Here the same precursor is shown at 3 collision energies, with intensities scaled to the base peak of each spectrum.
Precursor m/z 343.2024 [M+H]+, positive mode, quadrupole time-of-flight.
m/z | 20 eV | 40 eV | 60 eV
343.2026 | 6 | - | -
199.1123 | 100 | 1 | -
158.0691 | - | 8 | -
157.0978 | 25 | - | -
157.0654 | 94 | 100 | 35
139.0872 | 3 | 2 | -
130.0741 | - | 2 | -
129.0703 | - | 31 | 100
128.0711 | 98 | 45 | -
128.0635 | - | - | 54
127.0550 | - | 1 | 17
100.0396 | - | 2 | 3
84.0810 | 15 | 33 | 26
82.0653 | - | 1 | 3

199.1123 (C14H15O+) is most intense at low collision energy but is overtaken by 129.0703 (C10H9+) at high collision energy.
Formula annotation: C20H26N2O3. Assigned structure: CC(C)Oc1ccc2ccccc2c1CNC(=O)N1CCC(C)(O)C1.
